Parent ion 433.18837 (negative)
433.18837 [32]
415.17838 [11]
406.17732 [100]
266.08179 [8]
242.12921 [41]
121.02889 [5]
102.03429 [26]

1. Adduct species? [M-H]-
2. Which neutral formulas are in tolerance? C24H26N4O4 (+0.6 ppm), C19H29F3N4O2S (-1.6 ppm), C20H35Cl2F3O2 (-2.2 ppm), C16H30F4N4O3S (-4.2 ppm), C13H28F2N6O8 (+4.6 ppm); 79 CHNOPSFCl formulas within 5 ppm
3. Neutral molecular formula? C24H26N4O4
4. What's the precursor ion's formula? C24H25N4O4-
5. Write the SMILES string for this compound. c1cc(C(=O)NCc2nn(CCN3CCCC3)c(=O)c3ccccc23)ccc1C(=O)OC
6. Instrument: Orbitrap ID-X
7. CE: NCE 30%
